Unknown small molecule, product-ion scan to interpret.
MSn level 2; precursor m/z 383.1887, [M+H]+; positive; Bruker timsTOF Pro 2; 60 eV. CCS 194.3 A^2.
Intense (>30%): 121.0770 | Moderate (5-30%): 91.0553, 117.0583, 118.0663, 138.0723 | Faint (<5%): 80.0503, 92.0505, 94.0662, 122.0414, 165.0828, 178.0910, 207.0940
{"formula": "C21H23FN4O2", "smiles": "C1C(=O)N(C)C(c2cccnc2)C1C(=O)N1CCN(c2ccccc2F)CC1"}
